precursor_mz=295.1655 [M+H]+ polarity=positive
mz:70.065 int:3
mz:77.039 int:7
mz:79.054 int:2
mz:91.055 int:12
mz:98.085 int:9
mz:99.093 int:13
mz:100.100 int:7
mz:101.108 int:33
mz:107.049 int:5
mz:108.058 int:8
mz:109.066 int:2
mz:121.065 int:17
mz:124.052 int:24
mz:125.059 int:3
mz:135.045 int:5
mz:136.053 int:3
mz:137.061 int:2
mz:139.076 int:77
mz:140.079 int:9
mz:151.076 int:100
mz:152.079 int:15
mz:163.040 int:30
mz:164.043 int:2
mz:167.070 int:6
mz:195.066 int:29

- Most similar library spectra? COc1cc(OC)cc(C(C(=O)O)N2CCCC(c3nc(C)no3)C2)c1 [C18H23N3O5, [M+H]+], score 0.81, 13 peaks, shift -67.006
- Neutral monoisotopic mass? 294.1580
- Which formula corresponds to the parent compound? C15H22N2O4
- Total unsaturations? 6
- Structure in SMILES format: COc1cc(OC)cc(C(C(=O)O)N2CCN(C)CC2)c1
- Which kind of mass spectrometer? Bruker timsTOF Pro 2
- Energy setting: 40 eV
- CCS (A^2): 170.5
